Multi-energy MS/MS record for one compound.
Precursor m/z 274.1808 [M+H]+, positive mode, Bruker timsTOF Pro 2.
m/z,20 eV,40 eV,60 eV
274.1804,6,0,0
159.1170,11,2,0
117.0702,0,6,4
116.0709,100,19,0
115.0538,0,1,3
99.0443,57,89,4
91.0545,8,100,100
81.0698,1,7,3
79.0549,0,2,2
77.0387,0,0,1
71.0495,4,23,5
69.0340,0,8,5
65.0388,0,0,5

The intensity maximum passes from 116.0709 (C5H10NO2+) at low energy to 91.0545 (C7H7+) at high energy.
Formula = C17H23NO2
Smiles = O=C(NC1(Cc2ccccc2)CCCC1)C1CCOC1
